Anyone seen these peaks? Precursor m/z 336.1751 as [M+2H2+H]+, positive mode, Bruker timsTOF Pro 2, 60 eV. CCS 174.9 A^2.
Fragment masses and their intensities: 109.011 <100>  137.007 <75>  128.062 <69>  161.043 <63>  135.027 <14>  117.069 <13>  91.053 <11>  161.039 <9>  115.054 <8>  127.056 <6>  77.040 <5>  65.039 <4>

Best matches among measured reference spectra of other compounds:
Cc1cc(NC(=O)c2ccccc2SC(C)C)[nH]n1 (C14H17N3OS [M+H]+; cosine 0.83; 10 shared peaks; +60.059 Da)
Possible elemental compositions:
C17H21N3O2S (+3.2 ppm), C16H23ClFNO3 (+4.5 ppm), C16H20F3NO3 (-9.1 ppm); 54 CHNOPSFCl formulas within 10 ppm
Elemental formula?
C17H21N3O2S
Which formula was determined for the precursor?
C17H26N3O2S+
SMILES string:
CC1CN(C(=O)NC(C)c2ccncc2)CC(c2ccsc2)O1
